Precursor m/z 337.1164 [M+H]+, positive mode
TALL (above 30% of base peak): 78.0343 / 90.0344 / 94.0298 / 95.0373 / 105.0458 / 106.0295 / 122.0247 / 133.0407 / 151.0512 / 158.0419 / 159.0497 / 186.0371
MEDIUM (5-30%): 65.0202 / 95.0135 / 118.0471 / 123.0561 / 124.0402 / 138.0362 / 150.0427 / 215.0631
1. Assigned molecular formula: C17H15F3N2O2
2. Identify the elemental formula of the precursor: C17H16F3N2O2+
3. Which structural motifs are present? amide, benzene ring, pyridine, aryl fluoride
4. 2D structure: O=C(c1ccc(OCC(F)F)nc1)N1CCC1c1cccc(F)c1
5. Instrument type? Bruker timsTOF Pro 2
6. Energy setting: 60 eV
7. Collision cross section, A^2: 174.5
